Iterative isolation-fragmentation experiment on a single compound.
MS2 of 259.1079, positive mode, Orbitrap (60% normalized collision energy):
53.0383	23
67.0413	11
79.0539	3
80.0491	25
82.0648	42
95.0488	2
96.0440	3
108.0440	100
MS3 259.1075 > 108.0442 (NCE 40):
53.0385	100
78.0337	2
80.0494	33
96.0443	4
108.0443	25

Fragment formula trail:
C14H15N2O3+ -(C8H9NO2)-> C6H6NO+
Precursor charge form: [M+H]+. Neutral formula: C14H14N2O3. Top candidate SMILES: Cc1cc(NC(=O)c2cccn2C)ccc1C(=O)O.
